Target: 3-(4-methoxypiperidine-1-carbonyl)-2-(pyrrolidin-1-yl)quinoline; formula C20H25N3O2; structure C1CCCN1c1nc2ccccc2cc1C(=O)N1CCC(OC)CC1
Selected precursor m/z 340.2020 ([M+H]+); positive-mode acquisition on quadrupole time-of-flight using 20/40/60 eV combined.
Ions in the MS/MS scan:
abundant, over 30%: 207.092 [C14H11N2+], 225.103 [C14H13N2O+], 340.202 [C20H26N3O2+]
less abundant, 5 to 30%: 128.050 [C9H6N+], 180.081 [C13H10N+], 181.078 [C12H9N2+], 197.072 [C12H9N2O+], 206.084 [C14H10N2+]
low abundance, up to 5%: 178.065 [C13H8N+], 182.084 [C12H10N2+], 183.057 [C11H7N2O+], 205.076 [C14H9N2+]
CCS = 185.5
